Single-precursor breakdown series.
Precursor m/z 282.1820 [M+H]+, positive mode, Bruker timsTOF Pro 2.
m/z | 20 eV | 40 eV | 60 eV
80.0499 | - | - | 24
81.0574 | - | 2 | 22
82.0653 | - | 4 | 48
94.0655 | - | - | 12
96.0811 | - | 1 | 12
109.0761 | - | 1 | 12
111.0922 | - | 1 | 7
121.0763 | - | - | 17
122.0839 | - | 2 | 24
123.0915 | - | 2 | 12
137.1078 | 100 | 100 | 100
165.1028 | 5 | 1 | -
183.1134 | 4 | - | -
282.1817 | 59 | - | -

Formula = C14H23N3O3
Smiles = C(=O)(O)CC(C)CNC(=O)C(C)c1c(C)nn(C)c1C
